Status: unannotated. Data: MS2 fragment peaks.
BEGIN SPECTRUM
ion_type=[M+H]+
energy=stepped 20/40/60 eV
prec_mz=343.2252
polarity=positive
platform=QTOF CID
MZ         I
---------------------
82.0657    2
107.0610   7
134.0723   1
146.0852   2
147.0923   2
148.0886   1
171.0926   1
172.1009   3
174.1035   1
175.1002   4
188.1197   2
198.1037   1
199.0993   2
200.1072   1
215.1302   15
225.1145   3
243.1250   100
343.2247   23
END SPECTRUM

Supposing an [M+H]+ ion, M works out to 343.2252 - 1.0073 = 342.2179 Da.
Got 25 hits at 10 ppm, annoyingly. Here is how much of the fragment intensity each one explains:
C18H26N6O +3.3 ppm, 100%
C18H34N2S2 +4.6 ppm, 74%
C10H30N8O3S +5.2 ppm, 84%
C17H30N2O5 +7.2 ppm, 89%
C15H32F2N2O2S +7.8 ppm, 82%
The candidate C18H26N6O wins on explained fragment intensity; error +3.3 ppm, RDBE 9.
Candidate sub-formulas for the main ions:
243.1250 C13H15N4O+, loss of C5H12N2
215.1302 C12H15N4+, loss of C6H12N2O
175.1002 C9H11N4+, loss of C9H16N2O
107.0610 C6H7N2+, loss of C12H20N4O
Explained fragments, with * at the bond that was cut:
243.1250 *C(=O)c1cn(-c2nc(C)cc(C)n2)nc1C(C)C
215.1302 *c1cn(-c2nc(C)cc(C)n2)nc1C(C)C
175.1002 *c1cn(-c2nc(C)cc(C)n2)nc1*
107.0610 *c1nc(C)cc(C)n1
These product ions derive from CC(C)c1nn(-c2nc(C)cc(C)n2)cc1C(=O)N1CCCNCC1, molecular formula C18H26N6O.
